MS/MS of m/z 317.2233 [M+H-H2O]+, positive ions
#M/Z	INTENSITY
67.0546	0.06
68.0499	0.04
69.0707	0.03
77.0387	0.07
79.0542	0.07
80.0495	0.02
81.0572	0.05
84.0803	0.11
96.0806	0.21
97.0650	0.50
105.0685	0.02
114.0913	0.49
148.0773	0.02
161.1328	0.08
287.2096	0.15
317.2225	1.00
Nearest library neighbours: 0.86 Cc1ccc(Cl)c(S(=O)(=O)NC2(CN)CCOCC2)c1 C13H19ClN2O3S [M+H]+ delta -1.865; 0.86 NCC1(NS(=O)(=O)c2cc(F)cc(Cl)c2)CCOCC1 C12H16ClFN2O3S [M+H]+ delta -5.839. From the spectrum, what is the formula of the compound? C19H30N2O3. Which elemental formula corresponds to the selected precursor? C19H29N2O2+. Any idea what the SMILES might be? C1COCCC1(O)CNC(=O)NCCc1ccc(C(C)(C)C)cc1. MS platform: Bruker timsTOF Pro 2. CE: 20/40/60 eV combined. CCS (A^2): 177.7.
